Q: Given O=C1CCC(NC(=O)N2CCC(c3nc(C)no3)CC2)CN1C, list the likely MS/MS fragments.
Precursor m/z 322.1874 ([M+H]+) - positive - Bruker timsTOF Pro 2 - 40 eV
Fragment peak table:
ProductMz	height	assignment
194.0929	1.00	C9H12N3O2+
151.0870	0.67	C8H11N2O+
168.1136	0.37	C8H14N3O+
291.1460	0.31	C14H19N4O3+
155.0819	0.30	C7H11N2O2+
123.0927	0.30	C7H11N2+
94.0669	0.21	C6H8N+
112.0764	0.21	C6H10NO+
84.0812	0.17	C5H10N+
83.0246	0.16	C3H3N2O+
153.0675	0.15	C7H9N2O2+
95.0495	0.14	C6H7O+
CCS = 167.9
